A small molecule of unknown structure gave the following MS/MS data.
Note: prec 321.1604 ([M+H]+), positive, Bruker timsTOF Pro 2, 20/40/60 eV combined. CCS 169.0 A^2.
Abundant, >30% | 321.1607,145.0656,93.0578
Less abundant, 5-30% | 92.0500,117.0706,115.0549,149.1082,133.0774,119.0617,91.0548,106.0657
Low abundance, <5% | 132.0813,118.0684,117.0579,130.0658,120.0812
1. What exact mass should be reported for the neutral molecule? 320.1525
2. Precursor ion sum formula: C20H21N2O2+
3. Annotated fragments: 149.1082 C9H13N2+; 145.0656 C10H9O+; 133.0774 C8H9N2+; 119.0617 C7H7N2+; 117.0706 C9H9+; 115.0549 C9H7+; 93.0578 C6H7N+; 92.0500 C6H6N+
4. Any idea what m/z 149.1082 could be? C9H13N2+
5. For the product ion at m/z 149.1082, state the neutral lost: C11H8O2
6. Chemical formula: C20H20N2O2
7. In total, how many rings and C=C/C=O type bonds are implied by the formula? 12
8. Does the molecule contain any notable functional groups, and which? amide; benzene ring; pyridine; furan
9. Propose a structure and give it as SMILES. CC(C(=O)N(Cc1cccnc1)C1CC1)c1cc2ccccc2o1
